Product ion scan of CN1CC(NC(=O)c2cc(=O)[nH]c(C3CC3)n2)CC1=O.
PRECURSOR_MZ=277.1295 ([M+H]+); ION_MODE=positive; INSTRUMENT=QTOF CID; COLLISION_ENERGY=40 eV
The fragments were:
| m/z | rel. int. | ion |
|---|---|---|
| 68.0495 | 67 | C4H6N+ |
| 70.0653 | 66 | C4H8N+ |
| 98.0603 | 999 | C5H8NO+ |
| 135.0556 | 70 | C7H7N2O+ |
Ion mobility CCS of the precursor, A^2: 172.2
